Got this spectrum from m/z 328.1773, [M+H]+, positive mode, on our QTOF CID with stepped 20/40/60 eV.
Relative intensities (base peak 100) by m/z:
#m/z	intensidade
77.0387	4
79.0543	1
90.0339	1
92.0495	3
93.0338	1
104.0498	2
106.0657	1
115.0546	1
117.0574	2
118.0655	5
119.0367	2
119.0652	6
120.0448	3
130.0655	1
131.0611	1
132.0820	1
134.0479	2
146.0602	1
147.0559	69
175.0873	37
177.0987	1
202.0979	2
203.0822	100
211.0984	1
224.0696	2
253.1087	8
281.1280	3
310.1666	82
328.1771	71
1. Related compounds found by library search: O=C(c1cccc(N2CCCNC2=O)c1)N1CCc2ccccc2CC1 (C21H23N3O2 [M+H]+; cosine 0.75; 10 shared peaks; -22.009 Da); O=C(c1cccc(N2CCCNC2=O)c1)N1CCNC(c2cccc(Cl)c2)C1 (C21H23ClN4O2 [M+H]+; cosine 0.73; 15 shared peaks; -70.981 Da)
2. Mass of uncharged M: 327.1695
3. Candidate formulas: C17H21N5O2 (+1.5 ppm), C9H25N7O4S (+3.5 ppm), C11H26ClN5O4 (+8.2 ppm), C15H31Cl2NO2 (-9.7 ppm); 30 CHNOPSFCl formulas within 10 ppm
4. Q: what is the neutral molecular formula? C17H21N5O2
5. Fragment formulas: 310.1666 C17H20N5O+; 203.0822 C11H11N2O2+; 147.0559 C8H7N2O+
6. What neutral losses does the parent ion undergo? H2O (water) to 310.1666
7. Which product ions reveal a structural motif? 77.0387 = phenyl
8. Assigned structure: CCCc1cc(NC(=O)c2cccc(N3CCCNC3=O)c2)n[nH]1
